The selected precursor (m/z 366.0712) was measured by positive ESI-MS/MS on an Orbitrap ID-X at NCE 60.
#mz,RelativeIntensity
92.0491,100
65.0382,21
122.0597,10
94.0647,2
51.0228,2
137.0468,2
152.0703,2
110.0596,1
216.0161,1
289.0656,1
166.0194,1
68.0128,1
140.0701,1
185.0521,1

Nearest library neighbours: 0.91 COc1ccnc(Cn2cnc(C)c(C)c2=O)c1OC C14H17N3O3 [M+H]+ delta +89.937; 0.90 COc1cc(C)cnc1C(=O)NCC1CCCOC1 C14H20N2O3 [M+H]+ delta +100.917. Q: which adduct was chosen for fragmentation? [M+H-H2O]+. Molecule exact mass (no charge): 383.0751. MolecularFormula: C16H15F2N3O4S. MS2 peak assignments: 122.0597 C7H8NO+, 92.0491 C6H6N+. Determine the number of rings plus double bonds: 10. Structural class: Benzimidazoles / Sulfinylbenzimidazoles. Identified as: pantoprazole. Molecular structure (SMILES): COc1ccnc(C[S+]([O-])c2nc3ccc(OC(F)F)cc3[nH]2)c1OC.
